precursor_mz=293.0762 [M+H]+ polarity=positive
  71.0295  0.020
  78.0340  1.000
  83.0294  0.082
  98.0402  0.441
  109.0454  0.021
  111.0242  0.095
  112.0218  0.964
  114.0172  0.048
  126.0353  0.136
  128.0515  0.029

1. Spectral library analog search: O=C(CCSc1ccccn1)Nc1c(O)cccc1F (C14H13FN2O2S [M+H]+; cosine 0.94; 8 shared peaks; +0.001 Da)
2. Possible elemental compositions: C7H13FN8S2 (+0.2 ppm), C12H7F3N6 (+1.7 ppm), C14H13FN2O2S (+2.6 ppm), C14H8N6O2 (-6.7 ppm), C16H11F3O2 (-7.5 ppm); 54 CHNOPSFCl formulas within 10 ppm
3. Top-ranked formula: C14H13FN2O2S
4. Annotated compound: N-(5-fluoro-2-hydroxyphenyl)-3-(pyridin-2-ylsulfanyl)propanamide
5. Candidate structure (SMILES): O=C(CCSc1ccccn1)Nc1cc(F)ccc1O
6. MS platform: Bruker timsTOF Pro 2
7. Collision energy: 60 eV
8. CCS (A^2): 165.6
